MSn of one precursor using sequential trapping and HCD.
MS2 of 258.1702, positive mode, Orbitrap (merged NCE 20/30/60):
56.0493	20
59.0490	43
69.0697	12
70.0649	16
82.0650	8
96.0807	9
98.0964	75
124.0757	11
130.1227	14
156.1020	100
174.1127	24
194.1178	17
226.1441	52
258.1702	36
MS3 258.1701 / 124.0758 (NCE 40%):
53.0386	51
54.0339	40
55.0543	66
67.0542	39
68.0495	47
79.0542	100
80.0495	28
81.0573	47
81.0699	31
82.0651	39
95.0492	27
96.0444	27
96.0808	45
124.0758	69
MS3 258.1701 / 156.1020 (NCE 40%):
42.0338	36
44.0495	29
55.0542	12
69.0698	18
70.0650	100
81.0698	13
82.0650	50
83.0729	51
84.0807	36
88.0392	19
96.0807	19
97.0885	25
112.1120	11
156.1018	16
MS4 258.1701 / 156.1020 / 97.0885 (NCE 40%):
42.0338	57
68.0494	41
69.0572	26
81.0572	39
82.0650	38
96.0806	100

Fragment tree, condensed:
C13H24NO4+, minus C6H14O3 gives C7H10NO+
C13H24NO4+, minus C5H10O2 gives C8H14NO2+, minus C2H3O2 gives C6H11N+
{"adduct": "[M+H]+", "formula": "C13H23NO4", "smiles": "O(C)C(=O)C(CC)C(=O)N1CCC(C)C(OC)C1"}
